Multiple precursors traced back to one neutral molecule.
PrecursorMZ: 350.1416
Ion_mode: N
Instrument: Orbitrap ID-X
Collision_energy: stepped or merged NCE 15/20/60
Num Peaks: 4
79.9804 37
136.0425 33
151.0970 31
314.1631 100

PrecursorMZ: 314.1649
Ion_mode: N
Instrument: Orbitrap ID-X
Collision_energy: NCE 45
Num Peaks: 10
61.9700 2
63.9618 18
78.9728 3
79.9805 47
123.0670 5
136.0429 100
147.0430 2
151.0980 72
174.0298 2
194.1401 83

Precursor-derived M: 315.1722 from 350.1416 as [M+Cl]-, 315.1722 from 314.1649 as [M-H]-.
formula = C13H25N5O2S
smiles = CCCCS(=O)(=O)NCCNc1cc(NCC)nc(C)n1
